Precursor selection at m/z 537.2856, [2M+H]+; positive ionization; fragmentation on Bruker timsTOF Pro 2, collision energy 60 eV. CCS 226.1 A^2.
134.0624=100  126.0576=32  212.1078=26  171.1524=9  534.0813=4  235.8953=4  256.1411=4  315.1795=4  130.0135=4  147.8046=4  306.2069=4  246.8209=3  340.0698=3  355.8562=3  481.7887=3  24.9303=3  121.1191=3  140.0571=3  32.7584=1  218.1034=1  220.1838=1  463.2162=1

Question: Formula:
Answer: C14H18F2N2O
